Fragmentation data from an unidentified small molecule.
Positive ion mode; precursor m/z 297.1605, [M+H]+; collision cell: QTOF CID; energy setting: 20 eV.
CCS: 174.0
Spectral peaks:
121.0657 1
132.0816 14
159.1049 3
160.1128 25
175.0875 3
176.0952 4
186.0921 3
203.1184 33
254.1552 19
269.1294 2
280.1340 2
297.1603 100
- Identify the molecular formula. C18H20N2O2
- SMILES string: c12c(C(N)=O)cccc1N(CCOc1ccccc1)CCC2
